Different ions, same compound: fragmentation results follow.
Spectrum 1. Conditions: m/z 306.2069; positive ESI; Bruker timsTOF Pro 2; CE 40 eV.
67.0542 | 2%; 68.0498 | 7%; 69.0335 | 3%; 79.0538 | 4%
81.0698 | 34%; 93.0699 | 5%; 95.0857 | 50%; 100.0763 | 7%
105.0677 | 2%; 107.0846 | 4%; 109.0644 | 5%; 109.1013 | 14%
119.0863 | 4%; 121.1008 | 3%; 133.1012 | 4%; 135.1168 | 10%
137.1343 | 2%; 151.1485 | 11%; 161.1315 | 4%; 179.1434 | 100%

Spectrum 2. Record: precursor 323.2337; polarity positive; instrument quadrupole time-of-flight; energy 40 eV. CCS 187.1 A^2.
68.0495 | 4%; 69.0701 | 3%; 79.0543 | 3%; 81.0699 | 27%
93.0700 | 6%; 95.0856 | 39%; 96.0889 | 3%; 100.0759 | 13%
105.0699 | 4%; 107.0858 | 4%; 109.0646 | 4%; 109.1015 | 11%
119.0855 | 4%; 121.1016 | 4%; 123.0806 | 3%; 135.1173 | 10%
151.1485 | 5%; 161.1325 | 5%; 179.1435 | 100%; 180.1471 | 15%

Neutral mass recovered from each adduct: 322.2262 from 306.2069 as [M+H-NH3]+; 322.2264 from 323.2337 as [M+H]+.
{"formula": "C18H30N2O3", "fragments": "from the [M+H-NH3]+ precursor, 179.1434 C12H19O+; 151.1485 C11H19+; 109.1013 C8H13+; 95.0857 C7H11+; 81.0698 C6H9+", "smiles": "COC1CC(C(N)=O)N(C(=O)C=C2CCC(C(C)(C)C)CC2)C1"}
